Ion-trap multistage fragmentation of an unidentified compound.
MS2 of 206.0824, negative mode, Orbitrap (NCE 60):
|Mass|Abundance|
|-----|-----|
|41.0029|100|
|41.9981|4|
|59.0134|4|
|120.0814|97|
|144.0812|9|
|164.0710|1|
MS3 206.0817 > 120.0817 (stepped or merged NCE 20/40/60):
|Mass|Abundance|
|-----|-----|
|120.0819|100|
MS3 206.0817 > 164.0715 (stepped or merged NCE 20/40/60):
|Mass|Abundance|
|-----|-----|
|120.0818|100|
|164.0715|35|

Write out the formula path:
C11H12NO3- -(C3H2O3)-> C8H10N-
C11H12NO3- -(C2H2O)-> C9H10NO2-
Which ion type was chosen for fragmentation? [M-H]-
Neutral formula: C11H13NO3
SMILES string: c1(C)cc(C)c(NC(C)=O)c(C(=O)O)c1
